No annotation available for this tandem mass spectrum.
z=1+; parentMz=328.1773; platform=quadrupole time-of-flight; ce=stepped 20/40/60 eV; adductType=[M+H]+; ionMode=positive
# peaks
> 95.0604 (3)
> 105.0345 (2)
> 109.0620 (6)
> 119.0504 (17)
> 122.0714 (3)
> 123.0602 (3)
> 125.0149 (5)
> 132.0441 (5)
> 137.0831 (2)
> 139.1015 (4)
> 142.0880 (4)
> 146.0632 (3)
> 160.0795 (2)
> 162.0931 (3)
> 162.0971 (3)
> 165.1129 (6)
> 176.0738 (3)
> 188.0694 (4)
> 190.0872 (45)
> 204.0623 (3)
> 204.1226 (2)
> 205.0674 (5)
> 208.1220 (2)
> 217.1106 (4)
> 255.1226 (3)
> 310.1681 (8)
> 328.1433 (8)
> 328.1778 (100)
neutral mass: 327.1695
formula: C17H21N5O2
rdbe: 10
groups: lactam, aniline nitrogen, benzene ring, pyrimidine
name: 4-(2-{[2-(dimethylamino)pyrimidin-4-yl]amino}ethyl)-2,3,4,5-tetrahydro-1,4-benzoxazepin-3-one
smiles: CN(C)c1nccc(NCCN2Cc3ccccc3OCC2=O)n1
